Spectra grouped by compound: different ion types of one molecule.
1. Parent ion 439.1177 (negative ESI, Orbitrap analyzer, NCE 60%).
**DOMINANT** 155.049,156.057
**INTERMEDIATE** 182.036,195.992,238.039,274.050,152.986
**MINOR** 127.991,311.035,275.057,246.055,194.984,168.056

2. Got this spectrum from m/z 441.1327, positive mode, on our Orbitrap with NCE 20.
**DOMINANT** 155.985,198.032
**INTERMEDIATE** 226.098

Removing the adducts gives 440.1250 from 439.1177 as [M-H]-, 440.1254 from 441.1327 as [M+H]+.
Formula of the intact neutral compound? C22H21ClN4O4
Assign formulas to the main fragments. from the [M-H]- precursor, 238.039 C10H9ClN3O2-; 195.992 C7H3ClN3O2-; 182.036 C10H4N3O-; 156.057 C9H6N3-; 127.991 C5H3ClNO-
Any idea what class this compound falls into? N-alkylindoles
Predicted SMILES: CC(C)Oc1ncc(-c2nc(-c3cccc4c3ccn4CCCC(=O)O)no2)cc1Cl
